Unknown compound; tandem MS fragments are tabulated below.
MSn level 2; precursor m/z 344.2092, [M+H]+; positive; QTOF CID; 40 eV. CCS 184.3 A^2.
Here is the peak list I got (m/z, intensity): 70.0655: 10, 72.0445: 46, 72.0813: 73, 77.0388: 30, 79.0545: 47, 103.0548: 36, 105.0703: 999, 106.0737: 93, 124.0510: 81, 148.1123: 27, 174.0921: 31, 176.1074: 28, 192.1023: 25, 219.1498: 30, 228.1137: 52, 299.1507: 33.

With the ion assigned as [M+H]+, the free molecule has mass 344.2092 - 1.0073 = 343.2019.
Mass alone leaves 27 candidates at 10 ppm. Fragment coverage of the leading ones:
C15H26FN5O3 -0.1 ppm, 95%
C16H30N3O3P -1.6 ppm, 95%
C18H25N5O2 +3.2 ppm, 100%
C13H26ClN9 +5.7 ppm, 94%
C15H29N5O2S -6.6 ppm, 93%
Looks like C18H25N5O2 is the answer: fragments fit, +3.2 ppm, RDBE 9.
Given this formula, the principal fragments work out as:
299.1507 C16H19N4O2+, loss of dimethylamine or ethylamine (C2H7N)
228.1137 C13H14N3O+, loss of C5H12N2O
124.0510 C5H6N3O+, loss of C13H20N2O
105.0703 C8H9+, loss of C10H17N5O2
103.0548 C8H7+, loss of C10H19N5O2
79.0545 C6H7+, loss of C12H19N5O2
72.0813 C4H10N+, loss of C14H16N4O2
So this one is N'-[2-(dimethylamino)ethyl]-N-(1-methyl-1H-pyrazol-3-yl)-N'-(2-phenylethyl)ethanediamide, C18H25N5O2, with SMILES CN(C)CCN(CCc1ccccc1)C(=O)C(=O)Nc1ccn(C)n1.
